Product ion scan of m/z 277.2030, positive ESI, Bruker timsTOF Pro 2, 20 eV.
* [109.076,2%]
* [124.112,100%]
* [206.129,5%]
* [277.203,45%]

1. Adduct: [M+H]+
2. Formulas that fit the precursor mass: C15H24N4O (+2.6 ppm), C13H29N2O2P (-3.4 ppm), C14H29ClN2O (-4.0 ppm), C15H32S2 (+4.3 ppm), C14H28O5 (+7.4 ppm); 8 CHNOPSFCl formulas within 10 ppm
3. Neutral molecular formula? C15H24N4O
4. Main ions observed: 206.129 C11H16N3O+; 124.112 C8H14N+
5. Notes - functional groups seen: amide, tertiary amine, pyrrolidine, imidazole
6. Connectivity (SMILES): N1(C(C(=O)NCCc2nccn2C)C2CC2)CCCC1
7. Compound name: 2-cyclopropyl-N-[2-(1-methyl-1H-imidazol-2-yl)ethyl]-2-(pyrrolidin-1-yl)acetamide
